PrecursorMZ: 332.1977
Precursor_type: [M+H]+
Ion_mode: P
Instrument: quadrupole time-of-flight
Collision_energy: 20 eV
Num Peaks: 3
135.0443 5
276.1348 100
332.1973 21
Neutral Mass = 331.1896
Formula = C18H25N3O3
Fragments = 276.1348 C14H18N3O3+; 135.0443 C8H7O2+
Smiles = CC(C)(C)OC(=O)c1ccc(CNc2nnc(C(C)(C)C)o2)cc1
